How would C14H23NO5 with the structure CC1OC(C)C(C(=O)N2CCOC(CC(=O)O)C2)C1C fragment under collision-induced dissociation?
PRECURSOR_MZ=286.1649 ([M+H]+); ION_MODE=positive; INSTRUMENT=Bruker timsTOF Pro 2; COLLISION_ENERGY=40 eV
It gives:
strong (>30%): 88.0398 [C3H6NO2+] 95.0859 [C7H11+] 97.0653 [C6H9O+]
medium (5-30%): 67.0546 [C5H7+] 85.0288 [C4H5O2+] 86.0604 [C4H8NO+] 128.0712 [C6H10NO2+] 130.0503 [C5H8NO3+] 146.0818 [C6H12NO3+]
weak (<5%): 69.0706 [C5H9+] 93.0704 [C7H9+] 123.0806 [C8H11O+]
CCS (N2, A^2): 163.2
